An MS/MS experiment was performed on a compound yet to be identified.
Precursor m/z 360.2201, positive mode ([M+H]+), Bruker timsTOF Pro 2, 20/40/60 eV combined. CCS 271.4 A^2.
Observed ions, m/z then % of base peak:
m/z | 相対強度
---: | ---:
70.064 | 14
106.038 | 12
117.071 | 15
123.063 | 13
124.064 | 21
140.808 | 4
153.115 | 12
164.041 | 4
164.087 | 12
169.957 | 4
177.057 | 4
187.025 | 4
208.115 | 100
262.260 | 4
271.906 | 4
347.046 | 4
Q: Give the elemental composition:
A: C19H26FN5O
Q: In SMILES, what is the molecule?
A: CC(c1nnnn1C1CCCCC1)N1CCOC(c2ccccc2F)C1
Q: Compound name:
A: 4-[1-(1-cyclohexyl-1H-1,2,3,4-tetrazol-5-yl)ethyl]-2-(2-fluorophenyl)morpholine
